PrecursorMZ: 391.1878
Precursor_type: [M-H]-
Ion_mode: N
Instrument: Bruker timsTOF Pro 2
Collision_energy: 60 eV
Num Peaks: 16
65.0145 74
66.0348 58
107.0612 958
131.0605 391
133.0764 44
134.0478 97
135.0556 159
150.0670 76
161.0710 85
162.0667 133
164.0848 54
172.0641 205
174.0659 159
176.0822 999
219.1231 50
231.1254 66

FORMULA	C21H24N6O2
GROUPS	amide; tertiary amine; benzene ring; piperazine; pyrazole
SMILES	Cc1ccccc1-c1noc(CN2CCN(C(=O)c3cc(C4CC4)[nH]n3)CC2)n1
NAME	1-(5-cyclopropyl-1H-pyrazole-3-carbonyl)-4-{[3-(2-methylphenyl)-1,2,4-oxadiazol-5-yl]methyl}piperazine
